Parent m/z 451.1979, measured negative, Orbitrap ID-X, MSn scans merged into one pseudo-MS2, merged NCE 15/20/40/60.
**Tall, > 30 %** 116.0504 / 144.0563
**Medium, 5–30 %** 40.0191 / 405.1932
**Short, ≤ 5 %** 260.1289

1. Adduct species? [M+HCOO]-
2. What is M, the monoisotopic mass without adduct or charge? 406.2005
3. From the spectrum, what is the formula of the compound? C23H26N4O3
4. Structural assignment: CCOC(=O)C1=C(C)NC2=C(C(=O)CC(C)(C)C2)C1c1cn(-c2ccccc2)nn1
